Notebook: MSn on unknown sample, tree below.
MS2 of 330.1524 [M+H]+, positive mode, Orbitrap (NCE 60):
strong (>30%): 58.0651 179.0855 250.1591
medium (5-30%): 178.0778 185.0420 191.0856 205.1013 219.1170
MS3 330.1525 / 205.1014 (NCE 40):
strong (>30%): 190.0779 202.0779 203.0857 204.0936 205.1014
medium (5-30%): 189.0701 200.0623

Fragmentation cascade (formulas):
C19H24NO2S+, minus C3H11NO2S gives C16H13+
1. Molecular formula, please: C19H23NO2S
2. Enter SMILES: CN(C)CCCC1c2ccccc2-c2ccccc2CS1(=O)=O
